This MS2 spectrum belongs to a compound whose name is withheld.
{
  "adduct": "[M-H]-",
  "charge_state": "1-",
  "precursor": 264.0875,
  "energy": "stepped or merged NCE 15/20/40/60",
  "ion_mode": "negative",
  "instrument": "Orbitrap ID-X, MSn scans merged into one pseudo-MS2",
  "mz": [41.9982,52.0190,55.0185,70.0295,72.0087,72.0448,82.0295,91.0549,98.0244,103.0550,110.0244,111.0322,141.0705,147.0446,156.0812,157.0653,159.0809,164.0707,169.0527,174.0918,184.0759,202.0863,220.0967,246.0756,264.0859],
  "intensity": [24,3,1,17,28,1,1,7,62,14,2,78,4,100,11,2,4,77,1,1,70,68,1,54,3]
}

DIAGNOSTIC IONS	41.9982 = cyanate
FORMULA	C13H15NO5
RDBE	7
GROUPS	carboxylic acid; amide; benzene ring
SMILES	O=C(O)CCC(=O)NC(Cc1ccccc1)C(=O)O
NAME	Succinic acid L-phenylalanine
